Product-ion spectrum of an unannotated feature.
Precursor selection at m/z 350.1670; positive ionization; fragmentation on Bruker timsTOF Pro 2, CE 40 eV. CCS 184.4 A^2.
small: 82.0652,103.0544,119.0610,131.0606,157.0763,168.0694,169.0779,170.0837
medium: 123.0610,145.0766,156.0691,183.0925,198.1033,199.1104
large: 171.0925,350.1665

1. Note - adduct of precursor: [M+H]+
2. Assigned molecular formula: C21H20FN3O
3. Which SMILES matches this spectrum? CC(C(=O)N1CC=C(c2c[nH]c3ncccc23)CC1)c1cccc(F)c1
